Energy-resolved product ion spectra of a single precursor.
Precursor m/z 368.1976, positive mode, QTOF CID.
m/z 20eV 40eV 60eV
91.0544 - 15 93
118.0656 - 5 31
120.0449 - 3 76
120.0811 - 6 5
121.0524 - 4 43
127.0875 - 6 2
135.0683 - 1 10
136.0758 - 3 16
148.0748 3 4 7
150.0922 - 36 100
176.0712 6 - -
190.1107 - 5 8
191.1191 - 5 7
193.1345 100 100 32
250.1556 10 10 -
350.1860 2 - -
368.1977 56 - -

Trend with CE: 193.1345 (C11H17N2O+) dominant early, 150.0922 (C9H12NO+) dominant late.
What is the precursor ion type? [M+H]+. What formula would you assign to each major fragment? 250.1556 C13H20N3O2+; 193.1345 C11H17N2O+; 150.0922 C9H12NO+; 136.0758 C8H10NO+; 135.0683 C8H9NO+; 121.0524 C7H7NO+; 120.0449 C7H6NO+; 118.0656 C8H8N+. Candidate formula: C21H25N3O3. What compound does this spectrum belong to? N-{2-[4-(2-methoxyphenyl)piperazin-1-yl]-2-oxoethyl}-2-phenylacetamide. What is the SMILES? COc1ccccc1N1CCN(C(=O)CNC(=O)Cc2ccccc2)CC1.
